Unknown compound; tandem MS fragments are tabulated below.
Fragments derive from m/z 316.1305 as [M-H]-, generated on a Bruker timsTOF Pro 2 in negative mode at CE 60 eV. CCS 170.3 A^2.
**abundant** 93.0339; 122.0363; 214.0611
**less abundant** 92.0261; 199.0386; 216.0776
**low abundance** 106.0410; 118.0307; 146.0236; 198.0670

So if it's [M-H]-, the molecule itself is 316.1305 + 1.0073 = 317.1378 Da.
Taking C16H19N3O4 from the 42 candidates at 10 ppm (+0.7 ppm error, RDBE 9).
Sub-formulas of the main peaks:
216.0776 C11H10N3O2-, loss of C5H8O2
214.0611 C11H8N3O2-, loss of C5H10O2
146.0236 C8H4NO2-, loss of C8H14N2O2
122.0363 C5H4N3O-, loss of C11H14O3
93.0339 C6H5O-, loss of C10H13N3O3
92.0261 C4H2N3-, loss of C12H16O4
The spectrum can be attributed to 2-(3-{[5-methyl-1-(propan-2-yl)-1H-pyrazol-3-yl]carbamoyl}phenoxy)acetic acid, C16H19N3O4, Cc1cc(NC(=O)c2cccc(OCC(=O)O)c2)nn1C(C)C.
